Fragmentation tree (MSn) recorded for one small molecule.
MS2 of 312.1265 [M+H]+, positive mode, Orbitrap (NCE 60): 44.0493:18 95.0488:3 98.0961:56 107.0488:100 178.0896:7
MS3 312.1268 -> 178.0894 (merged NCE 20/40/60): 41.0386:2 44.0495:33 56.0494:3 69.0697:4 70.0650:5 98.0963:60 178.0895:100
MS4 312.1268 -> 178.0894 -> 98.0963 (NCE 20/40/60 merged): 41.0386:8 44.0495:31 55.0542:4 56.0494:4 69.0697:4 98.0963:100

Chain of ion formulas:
C15H22NO4S+ -(C8H6O2)-> C7H16NO2S+ -(CH4O2S)-> C6H12N+
{"formula": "C15H21NO4S", "smiles": "CS(=O)(=O)C1CCCN(C(=O)Cc2ccc(O)cc2)CC1"}
